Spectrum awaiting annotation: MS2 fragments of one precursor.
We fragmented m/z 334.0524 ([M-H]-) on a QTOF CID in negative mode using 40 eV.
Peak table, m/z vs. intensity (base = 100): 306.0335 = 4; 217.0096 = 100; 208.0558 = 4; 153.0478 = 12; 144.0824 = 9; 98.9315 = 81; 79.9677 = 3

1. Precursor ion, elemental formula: C13H17ClNO5S-
2. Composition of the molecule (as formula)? C13H18ClNO5S
3. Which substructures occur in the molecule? ester, alcohol, methoxy, sulfonamide, benzene ring, aryl chloride
4. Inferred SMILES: COC(=O)C(CO)NS(=O)(=O)c1cc(C(C)C)ccc1Cl
